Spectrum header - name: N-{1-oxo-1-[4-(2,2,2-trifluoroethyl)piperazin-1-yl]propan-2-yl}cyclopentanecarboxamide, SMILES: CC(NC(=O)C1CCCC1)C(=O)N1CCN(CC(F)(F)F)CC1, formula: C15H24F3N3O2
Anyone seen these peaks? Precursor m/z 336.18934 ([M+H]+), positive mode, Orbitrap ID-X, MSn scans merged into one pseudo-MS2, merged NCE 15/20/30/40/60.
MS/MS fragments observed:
BIG PEAKS [>30%]: [169.09480 [C6H12F3N2+]]
MID-SIZE PEAKS [5-30%]: [168.10210 [C9H14NO2+], 140.10694 [C8H14NO+], 126.05248 [C4H7F3N+], 106.04627 [C4H6F2N+], 69.06972 [C5H9+], 56.04948 [C3H6N+], 44.04948 [C2H6N+]]
SMALL PEAKS [<5%]: [167.07921 [C6H10F3N2+], 70.06509 [C4H8N+], 65.01972 [C2H3F2+], 42.03388 [C2H4N+]]
